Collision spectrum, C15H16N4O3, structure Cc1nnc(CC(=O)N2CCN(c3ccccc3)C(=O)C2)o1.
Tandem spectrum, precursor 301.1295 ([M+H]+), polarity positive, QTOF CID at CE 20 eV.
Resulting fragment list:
m/z (Th)|RelativeIntensity|label
125.035|4|C5H5N2O2+
137.036|3|C6H5N2O2+
149.107|5|C9H13N2+
168.077|2|C7H10N3O2+
177.103|18|C10H13N2O+
214.097|6|
229.097|3|
242.093|100|C13H12N3O2+
259.119|13|C13H15N4O2+
301.129|10|C15H17N4O3+
CCS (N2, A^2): 165.2
